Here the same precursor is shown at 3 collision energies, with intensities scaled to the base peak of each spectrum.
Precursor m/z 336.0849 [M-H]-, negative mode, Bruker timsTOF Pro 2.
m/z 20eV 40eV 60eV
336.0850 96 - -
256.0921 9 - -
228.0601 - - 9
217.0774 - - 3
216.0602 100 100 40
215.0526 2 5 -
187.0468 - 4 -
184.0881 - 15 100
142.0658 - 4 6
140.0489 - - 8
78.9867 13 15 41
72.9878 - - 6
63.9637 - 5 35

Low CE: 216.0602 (C11H10N3S-) most intense. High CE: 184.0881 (C11H10N3-) most intense.
fragments: 216.0602 C11H10N3S-, 184.0881 C11H10N3-, 78.9867 CH3O2S-, 63.9637 O2S-
formula: C15H19N3O2S2
smiles: CS(=O)(=O)CCCSc1n[nH]c(-c2ccc3c(c2)CCC3)n1
